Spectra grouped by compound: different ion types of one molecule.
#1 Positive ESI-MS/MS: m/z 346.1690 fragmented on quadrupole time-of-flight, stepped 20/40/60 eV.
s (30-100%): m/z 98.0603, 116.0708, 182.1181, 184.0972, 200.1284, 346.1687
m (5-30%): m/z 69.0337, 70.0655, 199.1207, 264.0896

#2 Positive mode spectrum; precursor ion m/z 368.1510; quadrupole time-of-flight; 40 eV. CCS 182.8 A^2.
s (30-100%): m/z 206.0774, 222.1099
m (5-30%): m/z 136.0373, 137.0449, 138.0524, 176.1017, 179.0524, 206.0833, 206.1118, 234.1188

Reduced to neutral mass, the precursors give 345.1617 from 346.1690 as [M+H]+; 345.1618 from 368.1510 as [M+Na]+.
{"formula": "C16H27NO5S", "fragments": "from the [M+Na]+ precursor, 222.1099 C10H17NNaO3+, 206.0774 C9H13NNaO3+, 138.0524 C5H9NNaO2+, 136.0373 C5H7NNaO2+", "smiles": "CC(C)C(C(=O)N1CCC(C(=O)O)C1)S(=O)(=O)C1CCCCC1", "name": "1-[2-(cyclohexanesulfonyl)-3-methylbutanoyl]pyrrolidine-3-carboxylic acid"}
